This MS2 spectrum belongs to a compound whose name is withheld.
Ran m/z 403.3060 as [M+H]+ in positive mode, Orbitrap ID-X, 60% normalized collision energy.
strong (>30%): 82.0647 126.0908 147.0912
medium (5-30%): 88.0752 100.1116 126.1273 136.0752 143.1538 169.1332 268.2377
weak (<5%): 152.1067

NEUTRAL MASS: 402.2995
FORMULA: C23H38N4O2
RDBE: 7
GROUPS: amide, tertiary amine, piperidine
NAME: N-[2-(azepan-1-yl)ethyl]-2-[1-(3,4,5-trimethyl-1H-pyrrole-2-carbonyl)piperidin-4-yl]acetamide
SMILES: Cc1[nH]c(C(=O)N2CCC(CC(=O)NCCN3CCCCCC3)CC2)c(C)c1C
